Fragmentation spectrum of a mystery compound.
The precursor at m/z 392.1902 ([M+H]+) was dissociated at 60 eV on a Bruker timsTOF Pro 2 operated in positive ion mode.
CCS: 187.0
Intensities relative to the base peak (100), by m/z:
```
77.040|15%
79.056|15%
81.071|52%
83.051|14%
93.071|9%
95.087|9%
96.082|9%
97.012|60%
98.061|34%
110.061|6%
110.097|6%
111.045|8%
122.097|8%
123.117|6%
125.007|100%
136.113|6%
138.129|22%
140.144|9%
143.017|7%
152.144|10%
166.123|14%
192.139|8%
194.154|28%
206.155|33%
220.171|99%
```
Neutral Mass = 391.1817
Precursor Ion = C21H30NO4S+
Fragments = 220.171 C14H22NO+, 125.007 C6H5OS+, 97.012 C5H5S+
Diagnostic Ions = 77.040 = phenyl
Formula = C21H29NO4S
Rdbe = 8
Groups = amide; benzene ring; piperidine
Smiles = O=C(N1CCCC2(CCCC2)C1)C1(S(=O)(=O)c2ccccc2)CCOCC1
Name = 7-[4-(benzenesulfonyl)oxane-4-carbonyl]-7-azaspiro[4.5]decane
